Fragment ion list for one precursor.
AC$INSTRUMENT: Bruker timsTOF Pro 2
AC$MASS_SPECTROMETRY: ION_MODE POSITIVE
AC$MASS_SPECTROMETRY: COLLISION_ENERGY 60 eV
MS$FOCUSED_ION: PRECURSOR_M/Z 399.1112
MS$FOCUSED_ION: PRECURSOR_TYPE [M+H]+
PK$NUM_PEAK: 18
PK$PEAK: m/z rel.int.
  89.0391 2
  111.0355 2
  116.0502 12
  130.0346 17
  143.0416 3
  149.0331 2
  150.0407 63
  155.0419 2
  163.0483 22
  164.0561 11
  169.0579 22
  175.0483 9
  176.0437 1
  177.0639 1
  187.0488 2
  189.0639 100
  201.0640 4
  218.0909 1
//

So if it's [M+H]+, the molecule itself is 399.1112 - 1.0073 = 398.1039 Da.
205 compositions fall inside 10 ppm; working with C17H17F3N4O2S (+3.7 ppm; RDBE 10).
Fragment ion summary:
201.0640 C9H8F3N2+, loss of C8H10N2O2S
189.0639 C8H8F3N2+, loss of C9H10N2O2S
175.0483 C7H6F3N2+, loss of C10H12N2O2S
163.0483 C6H6F3N2+, loss of C11H12N2O2S
143.0416 C6H5F2N2+, loss of C11H13FN2O2S
The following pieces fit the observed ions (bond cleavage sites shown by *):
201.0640 *CC1CCc2nc(C(F)(F)F)cn2C1
189.0639 *C1CCc2nc(C(F)(F)F)cn2C1
175.0483 *CCc1nc(C(F)(F)F)cn1C*
Compound: 1-(3-cyanophenyl)-N-{[2-(trifluoromethyl)-5H,6H,7H,8H-imidazo[1,2-a]pyridin-6-yl]methyl}methanesulfonamide. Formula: C17H17F3N4O2S. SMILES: N#Cc1cccc(CS(=O)(=O)NCC2CCc3nc(C(F)(F)F)cn3C2)c1.
